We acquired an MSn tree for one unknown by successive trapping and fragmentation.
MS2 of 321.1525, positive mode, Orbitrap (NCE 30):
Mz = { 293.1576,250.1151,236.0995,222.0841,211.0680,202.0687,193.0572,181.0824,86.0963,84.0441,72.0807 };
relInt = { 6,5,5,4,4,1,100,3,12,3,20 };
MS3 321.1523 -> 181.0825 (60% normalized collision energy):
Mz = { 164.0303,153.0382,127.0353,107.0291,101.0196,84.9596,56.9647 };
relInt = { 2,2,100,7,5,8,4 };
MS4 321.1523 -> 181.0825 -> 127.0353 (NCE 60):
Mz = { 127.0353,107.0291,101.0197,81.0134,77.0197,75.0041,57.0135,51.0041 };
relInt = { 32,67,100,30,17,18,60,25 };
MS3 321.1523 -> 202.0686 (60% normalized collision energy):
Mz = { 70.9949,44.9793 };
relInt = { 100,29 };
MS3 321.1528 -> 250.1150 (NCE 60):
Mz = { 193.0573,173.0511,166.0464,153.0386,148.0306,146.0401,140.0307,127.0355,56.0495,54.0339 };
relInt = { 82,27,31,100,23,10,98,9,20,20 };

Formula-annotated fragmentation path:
C16H19F2N4O+ -(C3H5NO)-> C13H14F2N3+
Adduct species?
[M+H]+
Molecular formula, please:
C16H18F2N4O
2D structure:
CC1CN(Cc2ccn(-c3c(F)cccc3F)n2)CC(=O)N1C
